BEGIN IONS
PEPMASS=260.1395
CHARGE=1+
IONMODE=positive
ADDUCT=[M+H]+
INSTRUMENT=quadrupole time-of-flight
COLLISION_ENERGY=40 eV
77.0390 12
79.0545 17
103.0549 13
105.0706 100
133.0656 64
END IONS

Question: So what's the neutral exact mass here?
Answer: 259.1321
Question: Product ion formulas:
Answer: 133.0656 C9H9O+, 105.0706 C8H9+, 103.0549 C8H7+, 77.0390 C6H5+
Question: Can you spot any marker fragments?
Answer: 77.0390 = phenyl
Question: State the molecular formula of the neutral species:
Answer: C14H17N3O2
Question: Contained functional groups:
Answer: amide; benzene ring
Question: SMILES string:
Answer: c1(C(=O)NCC(C)c2ncon2)cc(C)cc(C)c1
